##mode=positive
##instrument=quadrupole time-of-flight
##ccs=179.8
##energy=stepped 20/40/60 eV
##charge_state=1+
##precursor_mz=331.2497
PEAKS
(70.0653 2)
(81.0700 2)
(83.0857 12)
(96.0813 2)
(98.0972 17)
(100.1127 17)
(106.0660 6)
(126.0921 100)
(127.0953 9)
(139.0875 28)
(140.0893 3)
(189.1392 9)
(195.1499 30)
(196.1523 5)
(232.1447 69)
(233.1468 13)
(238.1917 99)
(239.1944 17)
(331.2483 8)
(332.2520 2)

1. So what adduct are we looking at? [M+H]+
2. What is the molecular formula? C19H30N4O
3. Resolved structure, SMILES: CC1CCCCN1C(=O)NC1CCN(CCc2ccncc2)CC1
4. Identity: 2-methyl-N-{1-[2-(pyridin-4-yl)ethyl]piperidin-4-yl}piperidine-1-carboxamide
